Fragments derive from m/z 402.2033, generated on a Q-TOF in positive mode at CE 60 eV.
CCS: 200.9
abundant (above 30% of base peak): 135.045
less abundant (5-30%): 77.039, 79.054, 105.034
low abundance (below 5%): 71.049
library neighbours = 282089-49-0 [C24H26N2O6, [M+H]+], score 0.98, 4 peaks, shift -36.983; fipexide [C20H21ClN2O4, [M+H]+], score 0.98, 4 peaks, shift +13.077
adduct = [M+H]+
neutral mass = 401.1951
formula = C21H27N3O5
groups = tertiary amine, benzene ring, piperidine
smiles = c12c(CN3CCC(OCC)(c4nc(C5CCCO5)no4)CC3)cccc1OCO2
